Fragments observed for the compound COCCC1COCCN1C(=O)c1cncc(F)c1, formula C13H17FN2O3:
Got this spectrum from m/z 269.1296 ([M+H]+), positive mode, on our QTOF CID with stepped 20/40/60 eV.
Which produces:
(76.018, 16);
(96.025, 100);
(124.020, 84);
(126.034, 3);
(167.062, 3);
(209.073, 35);
(237.104, 84);
(269.130, 8)
